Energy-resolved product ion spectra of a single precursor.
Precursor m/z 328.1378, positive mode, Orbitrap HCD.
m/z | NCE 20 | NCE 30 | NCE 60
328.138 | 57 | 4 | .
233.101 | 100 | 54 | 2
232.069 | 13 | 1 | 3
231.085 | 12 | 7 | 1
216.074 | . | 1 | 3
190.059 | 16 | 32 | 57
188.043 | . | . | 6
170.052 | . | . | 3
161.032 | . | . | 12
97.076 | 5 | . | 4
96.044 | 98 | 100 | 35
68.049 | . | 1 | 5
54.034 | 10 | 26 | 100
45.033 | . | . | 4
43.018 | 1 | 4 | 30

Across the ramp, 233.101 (C9H12F3N4+) is the base peak at the low end and 54.034 (C3H4N+) at the high end.
Question: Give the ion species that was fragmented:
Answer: [M+H]+
Question: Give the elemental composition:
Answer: C14H16F3N5O
Question: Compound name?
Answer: 2-{4-[(5-methyl-1,2-oxazol-4-yl)methyl]piperazin-1-yl}-4-(trifluoromethyl)pyrimidine
Question: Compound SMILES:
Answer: Cc1oncc1CN1CCN(c2nccc(C(F)(F)F)n2)CC1
